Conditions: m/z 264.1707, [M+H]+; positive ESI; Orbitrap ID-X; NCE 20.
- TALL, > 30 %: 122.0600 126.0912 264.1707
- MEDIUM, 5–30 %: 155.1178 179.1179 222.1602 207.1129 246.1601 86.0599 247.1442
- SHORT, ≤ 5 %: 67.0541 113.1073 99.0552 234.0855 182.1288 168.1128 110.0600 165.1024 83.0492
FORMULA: C14H21N3O2
FRAGMENTS: 246.1601 C14H20N3O+; 222.1602 C12H20N3O+; 207.1129 C11H15N2O2+; 179.1179 C10H15N2O+; 155.1178 C8H15N2O+; 126.0912 C7H12NO+; 122.0600 C7H8NO+; 86.0599 C4H8NO+
NEUTRAL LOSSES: H2O (water) to 246.1601
GROUPS: lactam; tertiary amine
SMILES: CC1(C)CC(=O)NCCN1Cc1ncc(C2CC2)o1
